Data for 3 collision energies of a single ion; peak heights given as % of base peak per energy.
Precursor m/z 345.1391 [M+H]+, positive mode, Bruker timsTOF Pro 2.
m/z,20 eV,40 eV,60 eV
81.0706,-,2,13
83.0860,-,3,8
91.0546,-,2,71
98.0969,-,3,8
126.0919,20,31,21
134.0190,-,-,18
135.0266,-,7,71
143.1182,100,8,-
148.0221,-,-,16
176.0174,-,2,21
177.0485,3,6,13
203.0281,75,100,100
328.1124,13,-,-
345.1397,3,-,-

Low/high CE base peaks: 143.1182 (C7H15N2O+) / 203.0281 (C10H7N2OS+).
- Fragment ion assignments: 328.1124 C17H18N3O2S+, 203.0281 C10H7N2OS+, 177.0485 C9H9N2S+, 143.1182 C7H15N2O+, 126.0919 C7H12NO+, 91.0546 C7H7+, 81.0706 C6H9+
- Neutral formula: C17H20N4O2S
- Suggested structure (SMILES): c1cccc(-c2csc(NC(=O)NC3CCCCC3C(N)=O)n2)c1
